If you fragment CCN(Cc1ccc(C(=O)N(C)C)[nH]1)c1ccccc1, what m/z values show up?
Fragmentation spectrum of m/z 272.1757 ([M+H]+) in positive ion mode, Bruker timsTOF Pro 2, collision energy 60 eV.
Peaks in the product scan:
strong (>30%): 78.034 [C5H4N+] 79.055 [C6H7+] 93.058 [C6H7N+] 106.029 [C6H4NO+] 106.066 [C7H8N+] 119.073 [C8H9N+] 169.076 [C11H9N2+]
medium (5-30%): 72.046 [C3H6NO+] 77.041 [C6H5+] 91.054 [C7H7+] 116.051 [C8H6N+] 117.058 [C8H7N+] 118.064 [C8H8N+] 134.096 [C9H12N+] 142.067 143.075
